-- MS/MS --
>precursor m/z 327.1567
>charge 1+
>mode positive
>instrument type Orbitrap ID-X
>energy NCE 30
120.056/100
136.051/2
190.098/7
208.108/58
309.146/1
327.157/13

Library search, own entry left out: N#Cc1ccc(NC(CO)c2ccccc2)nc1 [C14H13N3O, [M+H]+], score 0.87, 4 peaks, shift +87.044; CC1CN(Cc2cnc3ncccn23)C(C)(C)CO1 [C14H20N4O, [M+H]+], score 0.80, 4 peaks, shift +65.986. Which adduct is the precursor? [M+H]+. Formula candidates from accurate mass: C8H20ClFN10O (0.0 ppm), C16H18N6O2 (+0.9 ppm), C11H21F3N6S (-1.9 ppm), C13H22ClF3N4 (+2.8 ppm); 24 CHNOPSFCl formulas within 5 ppm. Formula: C16H18N6O2. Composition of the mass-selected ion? C16H19N6O2+. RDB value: 11. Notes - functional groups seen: amide; imidazole; pyrazole. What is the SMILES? n12ccnc(C(=O)Nc3cc(C4CCCOC4)nn3C)c1ncc2.
